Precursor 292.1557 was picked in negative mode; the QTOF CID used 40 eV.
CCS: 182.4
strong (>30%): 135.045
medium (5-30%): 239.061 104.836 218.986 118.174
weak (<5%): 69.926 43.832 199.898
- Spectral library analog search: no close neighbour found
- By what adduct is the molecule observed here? [M-H]-
- Monoisotopic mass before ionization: 293.1627
- Candidate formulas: C16H23NO4 (+0.9 ppm), C13H24FNO5 (-3.0 ppm), C11H24ClN5O2 (+3.8 ppm), C9H20FN7O3 (+6.2 ppm), C16H24ClN3 (-9.9 ppm); 14 CHNOPSFCl formulas within 10 ppm
- What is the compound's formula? C16H23NO4
- In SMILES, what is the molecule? c1c(OC2CCCC2)cccc1C(=O)NC(C)(CO)CO
- Compound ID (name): 3-(cyclopentyloxy)-N-(1,3-dihydroxy-2-methylpropan-2-yl)benzamide
